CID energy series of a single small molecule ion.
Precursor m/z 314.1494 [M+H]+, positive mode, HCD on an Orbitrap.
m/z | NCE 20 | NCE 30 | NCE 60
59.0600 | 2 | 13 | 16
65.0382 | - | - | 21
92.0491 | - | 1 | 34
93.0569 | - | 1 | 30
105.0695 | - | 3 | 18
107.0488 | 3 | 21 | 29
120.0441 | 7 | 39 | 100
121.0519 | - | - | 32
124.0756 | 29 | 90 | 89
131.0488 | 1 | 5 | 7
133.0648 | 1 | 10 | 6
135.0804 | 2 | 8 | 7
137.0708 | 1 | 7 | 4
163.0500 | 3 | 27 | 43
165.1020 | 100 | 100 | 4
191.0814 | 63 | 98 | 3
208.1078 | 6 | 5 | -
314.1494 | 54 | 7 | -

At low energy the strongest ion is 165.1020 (C9H13N2O+), but at high energy 120.0441 (C7H6NO+) outgrows it.
Q: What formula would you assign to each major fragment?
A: 191.0814 C10H11N2O2+; 165.1020 C9H13N2O+; 163.0500 C8H7N2O2+; 124.0756 C7H10NO+; 121.0519 C7H7NO+; 120.0441 C7H6NO+; 107.0488 C7H7O+; 105.0695 C8H9+
Q: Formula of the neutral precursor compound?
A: C17H19N3O3
Q: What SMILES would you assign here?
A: CCOc1ccccc1C=NNC(=O)Nc1ccc(OC)cc1
Q: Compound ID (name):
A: (2E)-2-(2-ethoxybenzylidene)-N-(4-methoxyphenyl)hydrazinecarboxamide
